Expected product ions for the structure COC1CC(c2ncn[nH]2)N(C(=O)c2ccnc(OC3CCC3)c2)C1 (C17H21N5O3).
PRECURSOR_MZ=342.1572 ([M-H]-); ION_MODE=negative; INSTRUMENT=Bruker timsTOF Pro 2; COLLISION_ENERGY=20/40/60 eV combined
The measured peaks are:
TALL, 30-100%: [310.1311 [C16H16N5O2-], 342.1576 [C17H20N5O3-]]
MEDIUM, 5-30%: [106.0402 [C5H4N3-], 119.0245 [C6H3N2O-], 173.0720 [C10H9N2O-], 191.0823 [C10H11N2O2-]]
SHORT, 0-5%: [93.0210 [C3HN4-], 118.0403 [C6H4N3-], 133.0509 [C6H5N4-], 148.0765 [C9H10NO-], 150.0668 [C7H8N3O-]]
Collision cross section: 181.6
